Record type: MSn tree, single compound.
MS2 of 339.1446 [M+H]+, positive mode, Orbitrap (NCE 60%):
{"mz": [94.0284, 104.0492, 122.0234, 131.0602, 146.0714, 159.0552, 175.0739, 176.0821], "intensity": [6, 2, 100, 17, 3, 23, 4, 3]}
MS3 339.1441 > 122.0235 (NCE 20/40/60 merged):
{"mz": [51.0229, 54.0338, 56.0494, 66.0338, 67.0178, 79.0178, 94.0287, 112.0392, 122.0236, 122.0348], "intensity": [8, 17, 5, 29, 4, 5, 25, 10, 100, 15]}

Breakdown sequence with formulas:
C18H19N4O3+ -(C12H15N3O)-> C6H4NO2+
formula	C18H18N4O3
smiles	CC(C)Oc1ccc(C(=O)NCc2nccnc2-c2ccco2)cn1
